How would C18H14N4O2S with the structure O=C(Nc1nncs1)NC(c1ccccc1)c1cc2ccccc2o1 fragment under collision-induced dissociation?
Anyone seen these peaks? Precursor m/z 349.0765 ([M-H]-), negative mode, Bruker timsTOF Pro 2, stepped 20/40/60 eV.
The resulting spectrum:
s (>30%): 222.093 | m (5-30%): 99.998 / 119.050 / 243.035 / 349.078 | w (<5%): 116.050 / 144.045
